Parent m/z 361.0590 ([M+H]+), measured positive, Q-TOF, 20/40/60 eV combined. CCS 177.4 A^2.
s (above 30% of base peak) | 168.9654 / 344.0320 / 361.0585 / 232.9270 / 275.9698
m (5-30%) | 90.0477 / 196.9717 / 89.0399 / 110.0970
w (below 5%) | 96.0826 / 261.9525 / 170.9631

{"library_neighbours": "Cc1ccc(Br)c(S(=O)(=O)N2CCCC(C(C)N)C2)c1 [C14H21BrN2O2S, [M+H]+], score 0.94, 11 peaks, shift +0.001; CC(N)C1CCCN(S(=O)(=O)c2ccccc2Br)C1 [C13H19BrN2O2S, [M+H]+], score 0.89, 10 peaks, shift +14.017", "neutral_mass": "360.0507", "formula": "C14H21BrN2O2S", "smiles": "Cc1cc(S(=O)(=O)N2CCCC(C(C)N)C2)ccc1Br"}
